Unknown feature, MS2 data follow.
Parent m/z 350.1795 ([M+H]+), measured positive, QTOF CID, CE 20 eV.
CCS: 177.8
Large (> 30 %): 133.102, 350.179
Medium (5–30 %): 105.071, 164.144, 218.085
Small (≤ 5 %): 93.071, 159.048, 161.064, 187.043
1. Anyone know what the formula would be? C19H27NO3S
2. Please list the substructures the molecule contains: amide; benzene ring
3. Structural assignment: Cc1ccc(CC(C)N(C)C(=O)C2CC23CCS(=O)(=O)CC3)cc1
